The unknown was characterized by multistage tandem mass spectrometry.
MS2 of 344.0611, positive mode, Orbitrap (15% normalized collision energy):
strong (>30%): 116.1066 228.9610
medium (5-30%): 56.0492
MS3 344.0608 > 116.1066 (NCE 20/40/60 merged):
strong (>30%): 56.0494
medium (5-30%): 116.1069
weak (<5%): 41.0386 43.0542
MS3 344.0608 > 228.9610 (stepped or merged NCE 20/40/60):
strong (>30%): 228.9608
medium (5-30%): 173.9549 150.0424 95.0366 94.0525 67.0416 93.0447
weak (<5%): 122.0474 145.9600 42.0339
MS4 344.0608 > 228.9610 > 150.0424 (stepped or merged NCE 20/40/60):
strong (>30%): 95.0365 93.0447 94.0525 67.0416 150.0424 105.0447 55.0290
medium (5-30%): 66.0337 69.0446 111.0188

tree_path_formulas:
C13H19BrN3O3+ -(C7H5BrN2O2)-> C6H14NO+
C13H19BrN3O3+ -(C6H13NO)-> C7H6BrN2O2+ -(Br)-> C7H6N2O2+
Adduct	[M+H]+
Formula	C13H18BrN3O3
Smiles	C1C(OC(C)C)CN1C(=O)Nc1cn(C)cc(Br)c1=O
